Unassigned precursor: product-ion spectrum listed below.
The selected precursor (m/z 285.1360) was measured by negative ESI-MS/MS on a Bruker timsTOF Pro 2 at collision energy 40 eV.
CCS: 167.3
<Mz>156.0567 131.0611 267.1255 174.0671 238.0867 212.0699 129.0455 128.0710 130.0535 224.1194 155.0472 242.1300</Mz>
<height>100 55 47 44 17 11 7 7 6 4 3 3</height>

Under [M-H]-, neutral M equals 285.1360 + 1.0073 = 286.1433 Da.
Filtering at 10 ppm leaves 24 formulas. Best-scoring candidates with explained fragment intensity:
C15H18N4O2 +1.1 ppm, 97%
C12H19FN4O3 -2.9 ppm, 41%
C8H15FN10O +6.4 ppm, 79%
C8H15FN10O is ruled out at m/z 224.1194, a fragment that C15H18N4O2 explains as C14H14N3-.
The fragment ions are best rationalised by C15H18N4O2 (delta +1.1 ppm, RDBE 9).
Working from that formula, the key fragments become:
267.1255 C15H15N4O-, loss of water (H2O)
224.1194 C14H14N3-, loss of CH3NO2
174.0671 C9H8N3O-, loss of C6H9NO
156.0567 C9H6N3-, loss of C6H11NO2
131.0611 C8H7N2-, loss of C7H10N2O2
130.0535 C8H6N2-, loss of C7H11N2O2
129.0455 C8H5N2-, loss of C7H12N2O2
Likely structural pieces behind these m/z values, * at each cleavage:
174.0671 *N(*)C(=O)c1cc(C)cc2c[nH]nc12
131.0611 *c1cc(C)cc2c[nH]nc12
130.0535 *c1cc(C)cc2c[nH]nc12
129.0455 *c1cc(C)cc2c[nH]nc12
Answer: C15H18N4O2, Cc1cc(C(=O)N2CCCCC2C(N)=O)c2n[nH]cc2c1
